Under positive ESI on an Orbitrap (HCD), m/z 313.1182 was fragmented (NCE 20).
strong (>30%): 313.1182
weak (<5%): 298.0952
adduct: [M+H]+
neutral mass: 312.1110
formula: C17H16N2O4
precursor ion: C17H17N2O4+
smiles: COc1ccc(-c2nc3ccc(NC(C)=O)cc3o2)cc1OC
